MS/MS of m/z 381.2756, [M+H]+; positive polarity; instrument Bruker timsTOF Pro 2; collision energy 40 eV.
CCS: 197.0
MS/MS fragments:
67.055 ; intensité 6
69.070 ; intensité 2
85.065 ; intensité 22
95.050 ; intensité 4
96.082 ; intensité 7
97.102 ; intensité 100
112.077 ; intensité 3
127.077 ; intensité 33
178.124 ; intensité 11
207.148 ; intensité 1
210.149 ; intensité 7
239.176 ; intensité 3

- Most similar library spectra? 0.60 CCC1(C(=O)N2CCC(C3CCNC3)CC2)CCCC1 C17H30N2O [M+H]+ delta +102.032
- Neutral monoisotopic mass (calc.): 380.2675
- Formula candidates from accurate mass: C21H42ClFS (+0.9 ppm), C21H36N2O4 (+2.1 ppm), C19H38F2N2OS (+2.7 ppm), C15H37N6O3P (+4.9 ppm); 27 CHNOPSFCl formulas within 10 ppm
- Formula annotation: C21H36N2O4
- Which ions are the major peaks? 178.124 C11H16NO+, 127.077 C7H11O2+, 97.102 C7H13+, 96.082 C6H10N+, 85.065 C5H9O+
- Write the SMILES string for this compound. CCC1(C(=O)N2CCC(O)(CNC(=O)C3(CCOC)CC3)CC2)CCCC1
